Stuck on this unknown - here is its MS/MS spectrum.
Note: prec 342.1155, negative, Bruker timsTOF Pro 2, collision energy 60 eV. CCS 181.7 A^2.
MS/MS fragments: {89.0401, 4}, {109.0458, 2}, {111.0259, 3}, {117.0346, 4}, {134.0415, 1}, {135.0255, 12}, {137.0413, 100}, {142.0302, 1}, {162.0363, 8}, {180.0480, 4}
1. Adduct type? [M-H]-
2. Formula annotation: C19H18FNO4
3. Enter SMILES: CC(CNC(=O)C1Cc2cc(F)ccc2O1)(C(=O)O)c1ccccc1
